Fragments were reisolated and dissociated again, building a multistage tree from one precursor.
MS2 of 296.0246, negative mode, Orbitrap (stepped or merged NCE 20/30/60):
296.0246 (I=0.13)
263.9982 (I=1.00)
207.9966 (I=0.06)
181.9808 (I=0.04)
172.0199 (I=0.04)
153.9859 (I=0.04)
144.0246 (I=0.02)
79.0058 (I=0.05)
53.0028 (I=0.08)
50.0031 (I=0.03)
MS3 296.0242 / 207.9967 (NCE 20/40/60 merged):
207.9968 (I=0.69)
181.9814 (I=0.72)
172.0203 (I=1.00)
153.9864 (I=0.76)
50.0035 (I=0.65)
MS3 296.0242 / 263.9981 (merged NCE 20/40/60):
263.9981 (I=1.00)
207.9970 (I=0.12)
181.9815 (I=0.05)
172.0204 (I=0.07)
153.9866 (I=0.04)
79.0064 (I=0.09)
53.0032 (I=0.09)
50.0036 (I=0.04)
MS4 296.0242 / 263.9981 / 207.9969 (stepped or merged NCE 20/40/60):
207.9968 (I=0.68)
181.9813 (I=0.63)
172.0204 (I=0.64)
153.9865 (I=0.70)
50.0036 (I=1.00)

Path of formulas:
C12H8ClFN3O3-, minus CH4O gives C11H4ClFN3O2-, minus CN2O gives C10H4ClFNO-
Adduct	[M-H]-
Formula	C12H9ClFN3O3
Smiles	COC(=O)c1[nH]ncc1NC(=O)c1ccc(F)c(Cl)c1
